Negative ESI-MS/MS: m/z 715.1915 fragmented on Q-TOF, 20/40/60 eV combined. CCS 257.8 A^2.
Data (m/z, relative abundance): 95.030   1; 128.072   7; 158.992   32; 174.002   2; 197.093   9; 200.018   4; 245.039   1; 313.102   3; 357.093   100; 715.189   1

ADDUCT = [2M-H]-
FORMULA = C15H19FN2O5S
FRAGMENTS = 200.018 C8H7FNO2S-, 158.992 C6H4FO2S-, 128.072 C6H10NO2-
GROUPS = carboxylic acid, amide, sulfonamide, benzene ring, aryl fluoride
SMILES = CC(NS(=O)(=O)c1ccc(F)cc1)C(=O)NC1(C(=O)O)CCCC1
